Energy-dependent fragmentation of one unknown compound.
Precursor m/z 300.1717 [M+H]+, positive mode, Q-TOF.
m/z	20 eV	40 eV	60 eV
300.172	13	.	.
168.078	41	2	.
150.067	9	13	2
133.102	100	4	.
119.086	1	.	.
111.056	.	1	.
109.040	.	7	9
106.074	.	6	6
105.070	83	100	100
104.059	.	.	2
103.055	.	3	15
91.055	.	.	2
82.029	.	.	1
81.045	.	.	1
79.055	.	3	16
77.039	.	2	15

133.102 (C10H13+) rules the low-energy spectrum, and 105.070 (C8H9+) rules the high-energy one.
- Peak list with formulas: 168.078 C7H10N3O2+; 150.067 C7H8N3O+; 133.102 C10H13+; 105.070 C8H9+; 103.055 C8H7+; 79.055 C6H7+; 77.039 C6H5+
- what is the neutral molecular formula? C17H21N3O2
- Propose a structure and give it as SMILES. COc1nccc(C(=O)N(C)C(C)Cc2ccc(C)cc2)n1
